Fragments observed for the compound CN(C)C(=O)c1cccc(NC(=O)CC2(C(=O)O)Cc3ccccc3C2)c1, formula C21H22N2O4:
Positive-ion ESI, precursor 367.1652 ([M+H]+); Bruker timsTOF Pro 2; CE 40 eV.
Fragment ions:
strong (>30%): 276.1028 [C18H14NO2+] 129.0708 [C10H9+] 220.1131 [C16H14N+]
medium (5-30%): 146.0242 [C8H4NO2+] 165.1032 [C9H13N2O+] 191.0824 [C10H11N2O2+] 120.0455 [C7H6NO+] 206.0969 131.0868 [C10H11+] 248.1075 [C17H14NO+] 321.1612 [C20H21N2O2+] 234.0919 [C16H12NO+] 148.0404 [C8H6NO2+] 157.0653 [C11H9O+]
weak (<5%): 205.0893 72.0460 [C3H6NO+]
CCS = 195.0
